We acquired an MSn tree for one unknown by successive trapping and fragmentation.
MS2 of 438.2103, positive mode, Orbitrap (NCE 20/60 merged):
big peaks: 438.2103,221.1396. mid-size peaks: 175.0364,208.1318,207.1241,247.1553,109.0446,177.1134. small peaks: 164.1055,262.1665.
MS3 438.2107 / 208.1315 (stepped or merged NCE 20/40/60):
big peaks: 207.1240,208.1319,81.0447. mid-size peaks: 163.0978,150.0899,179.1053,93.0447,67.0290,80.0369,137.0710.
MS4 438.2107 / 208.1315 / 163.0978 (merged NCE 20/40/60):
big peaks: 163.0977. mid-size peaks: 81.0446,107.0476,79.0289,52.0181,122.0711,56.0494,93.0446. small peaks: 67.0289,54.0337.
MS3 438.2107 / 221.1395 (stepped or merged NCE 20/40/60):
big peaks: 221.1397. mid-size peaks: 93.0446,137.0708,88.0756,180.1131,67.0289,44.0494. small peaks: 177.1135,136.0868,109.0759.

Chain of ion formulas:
C21H27F3N5O2+, minus C10H10F3NO gives C11H17N4O+
{"adduct": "[M+H]+", "formula": "C21H26F3N5O2", "smiles": "Cc1nc(N2CCOCC2)cc(N2CCN(Cc3ccc(OC(F)(F)F)cc3)CC2)n1"}
